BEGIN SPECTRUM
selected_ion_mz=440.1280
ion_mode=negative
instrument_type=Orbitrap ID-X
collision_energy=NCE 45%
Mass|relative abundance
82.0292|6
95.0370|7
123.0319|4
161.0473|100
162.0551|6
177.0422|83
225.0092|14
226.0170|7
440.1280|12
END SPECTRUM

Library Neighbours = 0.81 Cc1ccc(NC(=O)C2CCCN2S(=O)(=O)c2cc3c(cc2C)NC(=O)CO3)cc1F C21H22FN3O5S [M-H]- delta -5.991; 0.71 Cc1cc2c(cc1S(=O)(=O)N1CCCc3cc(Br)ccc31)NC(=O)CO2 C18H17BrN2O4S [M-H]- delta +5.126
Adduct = [M-H]-
Formula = C22H23N3O5S
Precursor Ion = C22H22N3O5S-
Rdbe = 13
Smiles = Cc1cc2c(cc1S(=O)(=O)N1CCCC1C(=O)N1CCc3ccccc31)OCC(=O)N2
Name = 7-{[2-(2,3-DIHYDRO-1H-INDOLE-1-CARBONYL)PYRROLIDIN-1-YL]SULFONYL}-6-METHYL-3,4-DIHYDRO-2H-1,4-BENZOXAZIN-3-ONE
